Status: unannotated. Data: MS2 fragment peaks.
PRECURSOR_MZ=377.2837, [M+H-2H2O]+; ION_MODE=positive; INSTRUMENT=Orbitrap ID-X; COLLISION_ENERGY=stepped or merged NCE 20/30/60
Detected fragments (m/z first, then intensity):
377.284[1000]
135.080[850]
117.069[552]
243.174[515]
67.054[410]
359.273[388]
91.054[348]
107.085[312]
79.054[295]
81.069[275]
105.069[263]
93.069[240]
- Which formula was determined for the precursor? C27H37O+
- Formula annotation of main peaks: 243.174 C17H23O+; 135.080 C9H11O+; 117.069 C9H9+
- Mass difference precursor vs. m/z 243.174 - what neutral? C10H14
- What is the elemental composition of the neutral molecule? C27H40O3
- What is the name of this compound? suprasterol of calcipotriol
- Please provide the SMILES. CC(C=CC(O)C1CC1)C1CCC2C1(C)CCCC21C2CC3=C(CC(O)CC3O)C21
